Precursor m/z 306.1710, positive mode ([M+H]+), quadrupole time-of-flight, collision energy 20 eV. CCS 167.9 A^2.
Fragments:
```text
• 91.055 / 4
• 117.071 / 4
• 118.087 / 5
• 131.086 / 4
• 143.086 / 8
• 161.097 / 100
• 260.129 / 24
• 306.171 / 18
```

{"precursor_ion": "C17H24NO4+", "fragments": "260.129 C15H18NO3+, 161.097 C11H13O+, 143.086 C11H11+, 131.086 C10H11+, 118.087 C5H12NO2+", "neutral_losses": "C2H6O (ethanol) to 260.129", "formula": "C17H23NO4", "rdbe": "7", "groups": "ester; amide; benzene ring", "smiles": "CCOC(=O)CCNC(=O)C1(c2ccccc2)CCOCC1", "name": "ethyl 3-[(4-phenyloxan-4-yl)formamido]propanoate"}
